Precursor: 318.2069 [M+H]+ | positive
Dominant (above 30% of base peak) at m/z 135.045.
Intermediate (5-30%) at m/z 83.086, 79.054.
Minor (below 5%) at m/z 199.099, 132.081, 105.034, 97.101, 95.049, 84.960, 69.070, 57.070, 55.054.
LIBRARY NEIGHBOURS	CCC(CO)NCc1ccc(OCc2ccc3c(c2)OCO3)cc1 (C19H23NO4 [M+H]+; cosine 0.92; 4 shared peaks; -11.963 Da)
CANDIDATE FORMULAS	C19H27NO3 (+1.7 ppm), C16H28FNO4 (-1.9 ppm), C9H25F2N7O3 (+2.9 ppm); 7 CHNOPSFCl formulas within 5 ppm
FORMULA	C19H27NO3
FRAGMENTS	135.045 C8H7O2+, 95.049 C6H7O+, 83.086 C6H11+, 79.054 C6H7+, 55.054 C4H7+
SMILES	CCCCC1CCC(C(=O)NCc2ccc3c(c2)OCO3)CC1
NAME	N-(1,3-benzodioxol-5-ylmethyl)-4-butylcyclohexanecarboxamide
INSTRUMENT	Orbitrap ID-X
COLLISION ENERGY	NCE 60%
